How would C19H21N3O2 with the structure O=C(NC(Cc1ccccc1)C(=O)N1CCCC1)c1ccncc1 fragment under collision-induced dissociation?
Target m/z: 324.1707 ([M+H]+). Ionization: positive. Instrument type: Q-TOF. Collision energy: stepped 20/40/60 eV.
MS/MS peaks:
72.082 4
79.043 17
106.030 2
119.073 3
169.090 3
170.097 27
197.108 49
225.103 100
253.098 12
324.172 22
